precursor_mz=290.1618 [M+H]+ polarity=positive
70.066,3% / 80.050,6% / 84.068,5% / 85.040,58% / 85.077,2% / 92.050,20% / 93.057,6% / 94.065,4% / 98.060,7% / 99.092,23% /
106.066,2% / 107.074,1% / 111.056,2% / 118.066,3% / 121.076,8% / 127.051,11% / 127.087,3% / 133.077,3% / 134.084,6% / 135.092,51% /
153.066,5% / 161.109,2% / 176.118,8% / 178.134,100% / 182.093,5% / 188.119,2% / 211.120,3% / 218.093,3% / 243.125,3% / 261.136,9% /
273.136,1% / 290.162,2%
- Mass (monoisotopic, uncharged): 289.1539
- Suggest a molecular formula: C14H19N5O2
- Formula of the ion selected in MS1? C14H20N5O2+
- Label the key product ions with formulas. 178.134 C10H16N3+, 135.092 C8H11N2+, 85.040 C3H5N2O+
- Record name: 4-{4-[(pyridin-2-yl)methyl]piperazine-1-carbonyl}imidazolidin-2-one
- Propose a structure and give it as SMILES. O=C1NCC(C(=O)N2CCN(Cc3ccccn3)CC2)N1
- Which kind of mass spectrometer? Bruker timsTOF Pro 2
- CE: 40 eV
- Collision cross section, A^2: 159.3
